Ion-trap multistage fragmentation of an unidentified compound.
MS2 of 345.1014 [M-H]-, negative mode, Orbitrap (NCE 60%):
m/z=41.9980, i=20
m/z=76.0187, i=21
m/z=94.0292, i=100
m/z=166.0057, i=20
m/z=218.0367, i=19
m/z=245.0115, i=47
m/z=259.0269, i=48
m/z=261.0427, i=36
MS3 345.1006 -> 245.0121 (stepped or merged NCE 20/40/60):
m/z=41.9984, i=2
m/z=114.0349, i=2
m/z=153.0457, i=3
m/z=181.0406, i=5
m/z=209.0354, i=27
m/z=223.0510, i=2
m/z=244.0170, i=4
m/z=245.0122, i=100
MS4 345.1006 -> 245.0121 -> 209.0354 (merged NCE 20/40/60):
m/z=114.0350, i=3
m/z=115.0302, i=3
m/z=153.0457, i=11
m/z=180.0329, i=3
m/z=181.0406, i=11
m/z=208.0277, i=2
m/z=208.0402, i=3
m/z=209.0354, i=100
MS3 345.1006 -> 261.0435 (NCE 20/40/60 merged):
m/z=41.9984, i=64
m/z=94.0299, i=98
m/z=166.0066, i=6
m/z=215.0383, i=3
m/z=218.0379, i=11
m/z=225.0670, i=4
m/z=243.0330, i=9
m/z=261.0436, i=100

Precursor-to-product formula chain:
C18H18ClN2O3- -(C6H12O)-> C12H6ClN2O2- -(ClH)-> C12H5N2O2-
C18H18ClN2O3- -(C5H8O)-> C13H10ClN2O2-
What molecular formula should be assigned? C18H19ClN2O3. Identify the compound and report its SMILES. Cc1ccc(Cl)cc1NC(=O)c1ccc(OC2CCOCC2)nc1.
